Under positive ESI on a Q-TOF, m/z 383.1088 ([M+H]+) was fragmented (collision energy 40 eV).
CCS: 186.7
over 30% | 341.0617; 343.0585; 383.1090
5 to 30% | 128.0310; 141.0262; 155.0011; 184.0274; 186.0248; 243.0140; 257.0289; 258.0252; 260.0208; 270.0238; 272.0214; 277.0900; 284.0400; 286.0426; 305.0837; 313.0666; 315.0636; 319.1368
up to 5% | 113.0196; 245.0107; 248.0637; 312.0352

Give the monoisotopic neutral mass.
382.1008
Possible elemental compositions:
C13H26F3O3PS2 (+0.6 ppm), C17H17ClF2N4O2 (+1.9 ppm), C14H23O10P (-3.6 ppm), C20H15F5O2 (+6.0 ppm); 164 CHNOPSFCl formulas within 10 ppm
What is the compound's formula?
C17H17ClF2N4O2
Which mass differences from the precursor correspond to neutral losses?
C3H6 (propene) to 341.0617
Which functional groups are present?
lactam, benzene ring, piperazine, aryl fluoride, aryl chloride
What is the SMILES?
CC(C)N1CCN(c2cnn(-c3ccc(F)cc3F)c(=O)c2Cl)CC1=O
Molecule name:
4-chloro-2-(2,4-difluorophenyl)-5-[3-oxo-4-(propan-2-yl)piperazin-1-yl]-2,3-dihydropyridazin-3-one
